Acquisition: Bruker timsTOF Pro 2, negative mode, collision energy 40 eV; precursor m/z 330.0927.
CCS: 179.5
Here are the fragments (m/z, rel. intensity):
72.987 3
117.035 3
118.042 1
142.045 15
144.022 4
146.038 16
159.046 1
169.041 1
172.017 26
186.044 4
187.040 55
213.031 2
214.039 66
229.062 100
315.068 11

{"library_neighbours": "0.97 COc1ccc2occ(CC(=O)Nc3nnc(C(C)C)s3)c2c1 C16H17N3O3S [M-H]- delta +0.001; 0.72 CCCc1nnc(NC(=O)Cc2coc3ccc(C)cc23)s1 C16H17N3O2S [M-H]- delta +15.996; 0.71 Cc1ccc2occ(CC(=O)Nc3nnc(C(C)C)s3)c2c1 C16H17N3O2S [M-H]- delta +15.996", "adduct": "[M-H]-", "formula": "C16H17N3O3S", "fragments": "315.068 C15H13N3O3S-, 187.040 C11H7O3-, 142.045 C5H8N3S-, 117.035 C8H5O-", "smiles": "CCCc1nnc(NC(=O)Cc2coc3ccc(OC)cc23)s1", "name": "2-(5-methoxy-1-benzofuran-3-yl)-N-(5-propyl-1,3,4-thiadiazol-2-yl)acetamide"}
